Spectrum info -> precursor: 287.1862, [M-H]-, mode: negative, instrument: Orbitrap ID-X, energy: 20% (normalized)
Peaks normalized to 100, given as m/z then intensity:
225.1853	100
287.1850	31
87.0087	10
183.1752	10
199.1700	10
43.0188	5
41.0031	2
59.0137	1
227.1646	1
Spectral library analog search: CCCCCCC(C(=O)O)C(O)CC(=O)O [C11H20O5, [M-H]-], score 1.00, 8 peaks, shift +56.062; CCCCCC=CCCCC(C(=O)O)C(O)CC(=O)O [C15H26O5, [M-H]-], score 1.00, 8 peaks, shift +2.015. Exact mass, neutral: 288.1937. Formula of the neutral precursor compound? C15H28O5. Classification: Lipids and lipid-like molecules > Fatty Acyls > Fatty acids and conjugates. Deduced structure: CCCCCCCCCCC(C(=O)O)C(O)CC(=O)O.
